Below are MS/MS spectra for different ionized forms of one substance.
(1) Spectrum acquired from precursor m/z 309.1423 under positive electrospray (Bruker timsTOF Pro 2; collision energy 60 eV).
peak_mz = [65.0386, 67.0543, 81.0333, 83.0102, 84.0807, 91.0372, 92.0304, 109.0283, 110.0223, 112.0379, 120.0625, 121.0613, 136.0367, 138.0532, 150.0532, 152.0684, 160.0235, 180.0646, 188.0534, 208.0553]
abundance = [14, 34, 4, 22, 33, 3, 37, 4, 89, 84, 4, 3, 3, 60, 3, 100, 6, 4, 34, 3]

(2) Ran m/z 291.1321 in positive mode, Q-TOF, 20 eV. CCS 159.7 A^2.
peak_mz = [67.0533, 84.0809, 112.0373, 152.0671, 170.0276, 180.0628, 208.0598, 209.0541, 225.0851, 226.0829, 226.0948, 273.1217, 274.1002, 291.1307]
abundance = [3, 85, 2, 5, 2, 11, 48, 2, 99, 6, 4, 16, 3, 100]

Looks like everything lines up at 308.1350 from 309.1423 as [M+H]+, 308.1354 from 291.1321 as [M+H-H2O]+ neutral.
Formula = C13H19F3N2O3
Fragments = from the [M+H]+ precursor, 152.0684 C6H9F3N+, 138.0532 C5H7F3N+, 112.0379 C3H5F3N+, 110.0223 C3H3F3N+, 92.0304 C3H4F2N+
Smiles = O=C1C(C(=O)NC2CC(C)(O)C2)CCCN1CC(F)(F)F
